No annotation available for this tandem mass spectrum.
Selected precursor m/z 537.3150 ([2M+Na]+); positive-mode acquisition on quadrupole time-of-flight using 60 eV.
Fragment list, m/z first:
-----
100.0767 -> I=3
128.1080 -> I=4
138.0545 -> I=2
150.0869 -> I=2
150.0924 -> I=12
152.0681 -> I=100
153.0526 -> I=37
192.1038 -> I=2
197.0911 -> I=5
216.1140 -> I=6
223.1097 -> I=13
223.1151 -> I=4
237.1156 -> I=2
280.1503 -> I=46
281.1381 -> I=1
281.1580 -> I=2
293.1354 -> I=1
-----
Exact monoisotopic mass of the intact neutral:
257.1627
What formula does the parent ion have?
C26H46N2NaO8+
List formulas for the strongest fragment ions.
152.0681 C6H11NNaO2+; 150.0924 C9H12NO+; 128.1080 C7H14NO+
m/z 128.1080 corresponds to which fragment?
C7H14NO+
Top-ranked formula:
C13H23NO4
What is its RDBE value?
3
Can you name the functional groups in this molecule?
carboxylic acid; amide
Structural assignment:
CC(C)(NC(=O)COCC1CC1)C(C)(C)C(=O)O
